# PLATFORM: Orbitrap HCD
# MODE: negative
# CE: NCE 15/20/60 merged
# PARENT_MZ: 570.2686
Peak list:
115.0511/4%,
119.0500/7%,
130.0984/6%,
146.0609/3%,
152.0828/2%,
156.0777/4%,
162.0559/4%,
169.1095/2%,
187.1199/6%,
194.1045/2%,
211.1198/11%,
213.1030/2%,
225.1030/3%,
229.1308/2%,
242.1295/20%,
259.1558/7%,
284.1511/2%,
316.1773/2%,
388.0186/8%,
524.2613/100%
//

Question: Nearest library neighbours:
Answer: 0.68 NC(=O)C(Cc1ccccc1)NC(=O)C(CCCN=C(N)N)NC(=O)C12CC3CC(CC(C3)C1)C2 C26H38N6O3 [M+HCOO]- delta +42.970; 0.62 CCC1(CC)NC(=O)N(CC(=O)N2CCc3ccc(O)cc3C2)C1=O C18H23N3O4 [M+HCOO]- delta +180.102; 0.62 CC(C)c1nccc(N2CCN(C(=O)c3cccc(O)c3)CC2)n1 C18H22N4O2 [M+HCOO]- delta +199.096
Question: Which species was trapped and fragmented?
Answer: [M+HCOO]-
Question: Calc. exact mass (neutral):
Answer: 525.2700
Question: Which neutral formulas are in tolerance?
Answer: C25H41FN5O2PS (+0.3 ppm), C26H35N7O5 (+0.8 ppm), C24H37F2N7O2S (+1.2 ppm), C27H42ClFN3O2P (+3.2 ppm); 100 CHNOPSFCl formulas within 5 ppm
Question: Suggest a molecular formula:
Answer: C26H35N7O5
Question: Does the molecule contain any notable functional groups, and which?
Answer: amide; phenol; guanidine; benzene ring
Question: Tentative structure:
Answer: c1cc(O)ccc1CC(NC(C)=O)C(=O)NC(CCCN=C(N)N)C(=O)NC(Cc1ccccc1)C(N)=O
Question: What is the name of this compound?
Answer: DTP3
